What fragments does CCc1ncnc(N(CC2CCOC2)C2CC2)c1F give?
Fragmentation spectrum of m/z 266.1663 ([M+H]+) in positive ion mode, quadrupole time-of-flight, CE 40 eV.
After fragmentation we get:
strong (>30%): 127.067 [C6H8FN2+] 154.078 [C7H9FN3+] 155.098 167.096 182.109 [C9H13FN3+]
medium (5-30%): 140.075 142.078 [C6H9FN3+] 146.071 [C8H8N3+] 147.082 153.082 162.103 [C9H12N3+] 165.083 [C9H10FN2+] 180.092 [C9H11FN3+] 194.109 [C10H13FN3+] 266.167 [C14H21FN3O+]
Ion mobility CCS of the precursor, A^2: 160.6
